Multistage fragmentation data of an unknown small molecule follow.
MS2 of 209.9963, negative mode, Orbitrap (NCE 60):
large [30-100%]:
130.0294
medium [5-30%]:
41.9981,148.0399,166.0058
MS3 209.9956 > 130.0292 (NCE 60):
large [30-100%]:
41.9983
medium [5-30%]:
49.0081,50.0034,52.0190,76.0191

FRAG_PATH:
C9H5ClNO3- -(CHClO2)-> C8H4NO-
1. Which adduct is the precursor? [M-H]-
2. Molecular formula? C9H6ClNO3
3. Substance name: 6-Chloro-2-oxoindoline-5-carboxylic acid
4. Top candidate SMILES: O=C1Cc2cc(C(=O)O)c(Cl)cc2N1
